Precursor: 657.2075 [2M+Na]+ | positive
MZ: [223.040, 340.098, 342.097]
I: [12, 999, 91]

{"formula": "C17H19NO3S", "fragments": "340.098 C17H19NNaO3S+", "smiles": "CCOc1ccc(S(=O)(=O)N2CCc3ccccc32)cc1C", "instrument": "Bruker timsTOF Pro 2", "collision_energy": "stepped 20/40/60 eV", "ccs": "264.8"}
